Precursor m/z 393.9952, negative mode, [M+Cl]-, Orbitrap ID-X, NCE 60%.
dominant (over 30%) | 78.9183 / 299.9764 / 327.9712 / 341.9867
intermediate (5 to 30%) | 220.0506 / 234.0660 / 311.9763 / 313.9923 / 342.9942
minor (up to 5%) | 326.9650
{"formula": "C16H14BrN3O2", "class": "Benzodiazines", "smiles": "COc1cc2ncnc(Nc3cccc(Br)c3)c2cc1OC"}
